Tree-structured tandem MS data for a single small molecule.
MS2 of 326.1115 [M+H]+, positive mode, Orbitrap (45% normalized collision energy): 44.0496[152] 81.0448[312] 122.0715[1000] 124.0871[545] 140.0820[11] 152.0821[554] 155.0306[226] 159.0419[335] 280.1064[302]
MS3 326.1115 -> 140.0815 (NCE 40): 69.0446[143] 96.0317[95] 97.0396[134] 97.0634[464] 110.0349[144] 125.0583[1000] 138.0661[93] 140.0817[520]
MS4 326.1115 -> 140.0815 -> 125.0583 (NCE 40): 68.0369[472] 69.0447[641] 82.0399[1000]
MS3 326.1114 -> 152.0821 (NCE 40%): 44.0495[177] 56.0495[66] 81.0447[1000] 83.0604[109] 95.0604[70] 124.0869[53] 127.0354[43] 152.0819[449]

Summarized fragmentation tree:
C15H15F3N3O2+ -(C9H5F3O)-> C6H10N3O+ -(CH3)-> C5H7N3O+
C15H15F3N3O2+ -(C8H5F3O)-> C7H10N3O+
FORMULA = C15H14F3N3O2
SMILES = c1ccc(C(O)C(=O)N2CCn3ccnc3C2)cc1C(F)(F)F
